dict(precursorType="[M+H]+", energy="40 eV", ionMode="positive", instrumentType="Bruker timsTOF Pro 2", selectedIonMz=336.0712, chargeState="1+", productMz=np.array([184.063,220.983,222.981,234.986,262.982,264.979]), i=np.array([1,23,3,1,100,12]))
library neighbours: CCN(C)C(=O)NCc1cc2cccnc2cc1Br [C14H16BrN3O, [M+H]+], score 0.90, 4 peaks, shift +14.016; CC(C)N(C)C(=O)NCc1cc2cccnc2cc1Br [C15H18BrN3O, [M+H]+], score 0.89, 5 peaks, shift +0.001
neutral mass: 335.0633
formula: C15H18BrN3O
precursor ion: C15H19BrN3O+
fragments: 262.982 C11H8BrN2O+, 220.983 C10H8BrN+
smiles: CCN(CC)C(=O)NCc1cc2cccnc2cc1Br
name: 1-[(7-bromoquinolin-6-yl)methyl]-3,3-diethylurea
